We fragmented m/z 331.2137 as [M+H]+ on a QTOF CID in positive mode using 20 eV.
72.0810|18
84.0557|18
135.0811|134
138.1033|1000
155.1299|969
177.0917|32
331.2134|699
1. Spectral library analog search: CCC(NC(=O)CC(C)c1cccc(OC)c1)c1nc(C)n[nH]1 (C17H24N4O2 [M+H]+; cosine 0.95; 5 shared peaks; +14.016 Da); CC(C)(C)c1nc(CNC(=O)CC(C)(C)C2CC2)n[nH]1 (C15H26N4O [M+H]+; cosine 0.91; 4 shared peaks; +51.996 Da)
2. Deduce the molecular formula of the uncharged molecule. C18H26N4O2
3. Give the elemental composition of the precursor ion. C18H27N4O2+
4. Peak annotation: 155.1299 C7H15N4+; 138.1033 C7H12N3+; 135.0811 C9H11O+
5. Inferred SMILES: COc1cccc(C(C)CC(=O)NC(c2nnc(C)[nH]2)C(C)C)c1
